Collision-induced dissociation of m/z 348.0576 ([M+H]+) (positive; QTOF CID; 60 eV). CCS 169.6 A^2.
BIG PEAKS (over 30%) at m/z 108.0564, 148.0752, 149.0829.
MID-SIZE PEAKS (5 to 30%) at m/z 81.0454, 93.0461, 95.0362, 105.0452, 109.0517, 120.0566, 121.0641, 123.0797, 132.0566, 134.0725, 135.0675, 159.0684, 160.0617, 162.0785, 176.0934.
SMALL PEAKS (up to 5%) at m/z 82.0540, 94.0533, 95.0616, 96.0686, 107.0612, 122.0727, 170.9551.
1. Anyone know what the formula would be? C13H14BrN7
2. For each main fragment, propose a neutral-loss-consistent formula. 176.0934 C8H10N5+; 149.0829 C7H9N4+; 148.0752 C7H8N4+; 132.0566 C7H6N3+; 123.0797 C6H9N3+
3. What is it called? N-[(5-bromopyrimidin-2-yl)methyl]-N,5,6-trimethyl-[1,2,4]triazolo[1,5-a]pyrimidin-7-amine
4. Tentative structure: CN(Cc1ncc(Br)cn1)c1c(C)c(C)nc2ncnn12
